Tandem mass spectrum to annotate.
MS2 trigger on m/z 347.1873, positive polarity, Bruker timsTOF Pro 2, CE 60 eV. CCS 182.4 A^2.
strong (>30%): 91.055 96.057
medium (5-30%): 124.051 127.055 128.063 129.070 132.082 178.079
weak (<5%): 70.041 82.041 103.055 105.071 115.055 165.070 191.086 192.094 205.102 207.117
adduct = [M+H]+
neutral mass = 346.1794
fragments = 178.079 C14H10+; 132.082 C9H10N+; 129.070 C10H9+; 128.063 C10H8+; 127.055 C10H7+; 124.051 C5H6N3O+; 96.057 C4H6N3+; 91.055 C7H7+
diagnostic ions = 91.055 = benzyl/tropylium
formula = C21H22N4O
rdbe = 13
smiles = O=C(CCc1nnc[nH]1)N1CCc2ccccc2C1Cc1ccccc1
